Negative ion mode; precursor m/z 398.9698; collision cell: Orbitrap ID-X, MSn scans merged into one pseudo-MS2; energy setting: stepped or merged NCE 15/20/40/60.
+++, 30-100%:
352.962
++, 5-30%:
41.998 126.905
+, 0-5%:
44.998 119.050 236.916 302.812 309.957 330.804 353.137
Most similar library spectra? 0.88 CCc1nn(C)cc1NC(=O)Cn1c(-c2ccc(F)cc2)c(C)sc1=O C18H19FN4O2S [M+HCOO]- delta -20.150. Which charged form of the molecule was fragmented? [M+HCOO]-. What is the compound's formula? C9H11IN2O5. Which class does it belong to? Pyrimidine nucleosides / Pyrimidine 2-deoxyribonucleosides. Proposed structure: O=c1[nH]c(=O)n(C2CC(O)C(CO)O2)cc1I. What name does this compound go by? idoxuridine.
